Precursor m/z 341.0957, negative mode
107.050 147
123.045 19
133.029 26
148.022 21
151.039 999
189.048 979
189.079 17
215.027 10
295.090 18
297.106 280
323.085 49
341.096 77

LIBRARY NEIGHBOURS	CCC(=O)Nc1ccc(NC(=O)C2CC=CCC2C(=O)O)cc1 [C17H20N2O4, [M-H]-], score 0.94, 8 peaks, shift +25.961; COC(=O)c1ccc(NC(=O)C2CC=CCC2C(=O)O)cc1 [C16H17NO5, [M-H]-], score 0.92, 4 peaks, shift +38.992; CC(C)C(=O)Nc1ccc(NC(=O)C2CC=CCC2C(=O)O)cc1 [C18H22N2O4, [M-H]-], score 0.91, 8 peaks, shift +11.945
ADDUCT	[M-H]-
FORMULA	C18H18N2O3S
SMILES	Cc1nc(-c2ccc(NC(=O)C3CC=CCC3C(=O)O)cc2)cs1
INSTRUMENT	Orbitrap ID-X
COLLISION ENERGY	NCE 30%
